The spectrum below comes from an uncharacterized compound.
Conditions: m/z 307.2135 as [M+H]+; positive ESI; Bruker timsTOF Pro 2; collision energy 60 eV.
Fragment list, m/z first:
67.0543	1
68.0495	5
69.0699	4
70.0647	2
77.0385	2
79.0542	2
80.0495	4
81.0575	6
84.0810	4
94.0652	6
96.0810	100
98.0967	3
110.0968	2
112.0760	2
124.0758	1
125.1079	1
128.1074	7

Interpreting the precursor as [M+H]+ gives M = 307.2135 - 1.0073, i.e. 306.2062 Da.
formula_candidates=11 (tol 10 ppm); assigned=C16H26N4O2; error=+2.1 ppm; rdbe=6
Diagnostic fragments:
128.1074 C7H14NO+, loss of C9H13N3O
96.0810 C6H10N+, loss of C10H17N3O2
94.0652 C6H8N+, loss of C10H19N3O2
84.0810 C5H10N+, loss of C11H17N3O2
81.0575 C5H7N+, loss of C11H20N3O2
80.0495 C5H6N+, loss of C11H21N3O2
69.0699 C5H9+, loss of C11H18N4O2
68.0495 C4H6N+, loss of C12H21N3O2
Compound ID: 1-(2,6-dimethylmorpholin-4-yl)-2-{2-[(1H-pyrazol-1-yl)methyl]pyrrolidin-1-yl}ethan-1-one; molecular formula C16H26N4O2; SMILES n1(CC2CCCN2CC(=O)N2CC(C)OC(C)C2)cccn1
